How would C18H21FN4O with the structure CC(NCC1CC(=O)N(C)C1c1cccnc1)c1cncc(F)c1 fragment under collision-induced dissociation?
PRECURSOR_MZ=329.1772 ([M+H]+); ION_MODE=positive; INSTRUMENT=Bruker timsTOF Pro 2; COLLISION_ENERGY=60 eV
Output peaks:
major (30-100%): 96.025 [C5H3FN+] 118.066 124.057 [C7H7FN+] | moderate (5-30%): 76.019 [C5H2N+] 77.039 80.050 92.050 97.045 98.041 [C5H5FN+] 104.050 117.058 146.061 [C9H8NO+]
CCS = 177.5
